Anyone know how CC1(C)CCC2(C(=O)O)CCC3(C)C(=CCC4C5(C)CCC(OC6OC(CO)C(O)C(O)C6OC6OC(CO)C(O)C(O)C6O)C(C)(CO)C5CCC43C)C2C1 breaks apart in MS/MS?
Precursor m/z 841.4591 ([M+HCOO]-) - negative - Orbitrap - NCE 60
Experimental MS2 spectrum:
Dominant: 471.3464 113.0242 101.0242 85.0292 73.0291 71.0135 59.0135
Intermediate: 89.0242 83.0135
